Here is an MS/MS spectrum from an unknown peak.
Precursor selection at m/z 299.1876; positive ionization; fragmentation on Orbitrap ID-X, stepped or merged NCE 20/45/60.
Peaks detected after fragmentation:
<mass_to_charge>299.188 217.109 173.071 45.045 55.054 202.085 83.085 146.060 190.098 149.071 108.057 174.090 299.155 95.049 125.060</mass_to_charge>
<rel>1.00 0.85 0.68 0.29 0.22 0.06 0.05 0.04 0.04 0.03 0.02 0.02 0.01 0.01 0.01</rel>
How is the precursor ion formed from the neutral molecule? [M+H]+
What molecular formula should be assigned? C17H22N4O
Structure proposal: COc1ccc(Nc2cc(NC3CCCCC3)ncn2)cc1
Name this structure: VUT-MK142
